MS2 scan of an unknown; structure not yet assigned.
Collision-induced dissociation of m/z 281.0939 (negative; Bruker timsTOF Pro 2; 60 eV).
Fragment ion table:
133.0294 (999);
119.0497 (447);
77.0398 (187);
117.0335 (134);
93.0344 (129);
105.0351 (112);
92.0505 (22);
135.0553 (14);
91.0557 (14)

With [M-H]- as the ion type, we get M = 281.0939 + 1.0073 = 282.1012.
32 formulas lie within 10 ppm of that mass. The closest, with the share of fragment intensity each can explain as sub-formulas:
C9H14N8OS +0.2 ppm, 100%
C13H15FN2O4 -1.4 ppm, 100%
C16H14N2O3 +2.6 ppm, 100%
C11H15ClN6O +5.6 ppm, 100%
C10H15N6O2P +6.3 ppm, 100%
Coverage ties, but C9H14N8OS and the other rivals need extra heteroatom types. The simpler C16H14N2O3 is right (+2.6 ppm; RDBE 11).
Fragment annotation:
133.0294 C8H5O2-, loss of C8H8N2O
119.0497 C8H7O-, loss of C8H6N2O2
117.0335 C8H5O-, loss of C8H8N2O2
105.0351 C7H5O-, loss of C9H8N2O2
93.0344 C6H5O-, loss of C10H8N2O2
77.0398 C6H5-, loss of C10H8N2O3
Substructures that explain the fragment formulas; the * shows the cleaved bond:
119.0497 *C1COc2ccccc21
117.0335 *C1COc2ccccc21
93.0344 *Oc1ccccc1*
Pretty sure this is N-(3-carbamoylphenyl)-2,3-dihydro-1-benzofuran-3-carboxamide, C16H14N2O3, SMILES NC(=O)c1cccc(NC(=O)C2COc3ccccc32)c1.
